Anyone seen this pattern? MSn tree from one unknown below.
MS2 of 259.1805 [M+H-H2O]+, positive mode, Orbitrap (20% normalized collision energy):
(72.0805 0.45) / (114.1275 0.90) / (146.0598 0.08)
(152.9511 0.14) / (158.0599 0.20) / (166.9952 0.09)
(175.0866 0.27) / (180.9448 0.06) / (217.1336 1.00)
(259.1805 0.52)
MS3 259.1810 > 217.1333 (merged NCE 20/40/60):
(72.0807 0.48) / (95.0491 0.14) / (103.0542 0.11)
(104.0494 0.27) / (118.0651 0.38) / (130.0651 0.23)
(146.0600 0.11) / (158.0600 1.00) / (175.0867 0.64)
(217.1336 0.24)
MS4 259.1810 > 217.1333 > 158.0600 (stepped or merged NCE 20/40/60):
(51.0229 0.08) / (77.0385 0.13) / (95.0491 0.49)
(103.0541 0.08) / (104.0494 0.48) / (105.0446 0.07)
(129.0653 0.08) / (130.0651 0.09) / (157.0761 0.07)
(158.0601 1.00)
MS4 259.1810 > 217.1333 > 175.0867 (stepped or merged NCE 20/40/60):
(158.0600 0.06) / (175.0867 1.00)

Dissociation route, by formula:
C16H23N2O+ -(C3H6)-> C13H17N2O+ -(C3H9N)-> C10H8NO+
C16H23N2O+ -(C3H6)-> C13H17N2O+ -(C3H6)-> C10H11N2O+
- What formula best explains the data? C16H24N2O2
- Resolved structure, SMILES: COc1ccc(C2C(CNC(C)=O)CCCN2C)cc1
